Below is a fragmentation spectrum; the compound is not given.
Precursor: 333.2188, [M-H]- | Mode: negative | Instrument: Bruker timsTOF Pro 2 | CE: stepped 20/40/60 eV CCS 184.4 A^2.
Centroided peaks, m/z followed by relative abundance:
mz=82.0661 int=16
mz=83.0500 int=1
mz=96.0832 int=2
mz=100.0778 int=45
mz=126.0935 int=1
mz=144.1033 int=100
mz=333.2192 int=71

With [M-H]- as the ion type, we get M = 333.2188 + 1.0073 = 334.2261.
Mass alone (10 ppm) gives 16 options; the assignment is C19H30N2O3, error +1.3 ppm, RDBE 6.
So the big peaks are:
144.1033 C7H14NO2-, loss of C12H15NO
100.0778 C5H10NO-, loss of C14H19NO2
82.0661 C5H8N-, loss of C14H21NO3
Q: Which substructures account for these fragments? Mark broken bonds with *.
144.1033 *N1CCOCC1CC(C)O
82.0661 *CC(C)(C)CN*
Identified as CC(O)CC1COCCN1C(=O)NCC(C)(C)Cc1ccccc1 (molecular formula C19H30N2O3).
